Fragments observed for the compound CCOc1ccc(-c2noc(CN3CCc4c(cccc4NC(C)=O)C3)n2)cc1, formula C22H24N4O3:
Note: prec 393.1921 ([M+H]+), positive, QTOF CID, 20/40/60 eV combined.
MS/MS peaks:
  Product m/z Rel. Int. [%]    annotation
      393.194             2   C22H25N4O3+
      203.120           100    C12H15N2O+
      174.092            19     C11H12NO+
      133.077             5       C8H9N2+
      132.082            41       C9H10N+
      117.058             3        C8H7N+
      115.055             2         C9H7+
